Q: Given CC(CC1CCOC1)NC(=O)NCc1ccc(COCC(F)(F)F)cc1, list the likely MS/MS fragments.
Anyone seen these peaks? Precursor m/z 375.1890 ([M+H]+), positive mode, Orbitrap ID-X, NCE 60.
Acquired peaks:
data = [(55.054,342),(67.054,274),(69.070,105),(71.049,161),(83.085,145),(91.054,85),(93.070,213),(95.085,553),(103.054,317),(105.070,286),(109.045,408),(113.096,90),(119.049,252),(123.060,159),(130.122,361),(203.068,999)]
